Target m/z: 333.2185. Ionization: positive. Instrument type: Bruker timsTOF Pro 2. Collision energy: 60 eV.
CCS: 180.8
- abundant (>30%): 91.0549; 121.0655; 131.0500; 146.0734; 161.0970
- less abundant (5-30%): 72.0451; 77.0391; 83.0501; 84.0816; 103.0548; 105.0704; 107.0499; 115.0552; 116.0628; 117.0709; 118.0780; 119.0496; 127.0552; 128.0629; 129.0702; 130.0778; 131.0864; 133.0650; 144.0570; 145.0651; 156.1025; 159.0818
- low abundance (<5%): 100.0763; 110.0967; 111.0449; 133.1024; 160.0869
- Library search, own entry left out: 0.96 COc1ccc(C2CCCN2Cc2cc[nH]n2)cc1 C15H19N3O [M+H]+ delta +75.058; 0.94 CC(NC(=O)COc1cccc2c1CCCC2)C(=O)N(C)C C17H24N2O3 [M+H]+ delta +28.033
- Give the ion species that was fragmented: [M+H]+
- Elemental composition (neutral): C19H28N2O3
- Deduced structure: COc1cccc2c1CCCC2NCC1CCC(C(=O)N(C)C)O1
